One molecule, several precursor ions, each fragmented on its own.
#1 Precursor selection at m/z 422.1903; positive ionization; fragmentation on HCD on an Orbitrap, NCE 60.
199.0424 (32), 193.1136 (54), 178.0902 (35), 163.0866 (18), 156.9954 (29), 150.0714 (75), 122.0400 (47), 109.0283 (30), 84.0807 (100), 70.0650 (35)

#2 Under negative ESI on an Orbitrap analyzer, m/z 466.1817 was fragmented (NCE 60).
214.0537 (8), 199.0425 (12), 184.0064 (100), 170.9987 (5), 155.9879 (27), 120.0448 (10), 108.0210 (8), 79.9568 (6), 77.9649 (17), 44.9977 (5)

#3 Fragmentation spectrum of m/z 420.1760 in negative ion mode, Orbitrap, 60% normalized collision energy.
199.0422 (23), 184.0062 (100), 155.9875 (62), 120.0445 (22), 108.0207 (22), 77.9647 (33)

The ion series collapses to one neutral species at 421.1830 from 422.1903 as [M+H]+, 421.1835 from 466.1817 as [M+HCOO]-, 421.1833 from 420.1760 as [M-H]-.
Question: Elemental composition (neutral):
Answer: C21H28FN3O3S
Question: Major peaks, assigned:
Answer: from the [M+HCOO]- precursor, 214.0537 C9H12NO3S-, 199.0425 C9H11O3S-, 170.9987 C6H5NO3S-, 79.9568 O3S-, 77.9649 NO2S-
Question: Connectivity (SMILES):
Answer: CCCOc1ccc(S(=O)(=O)NCCN2CCN(c3ccc(F)cc3)CC2)cc1
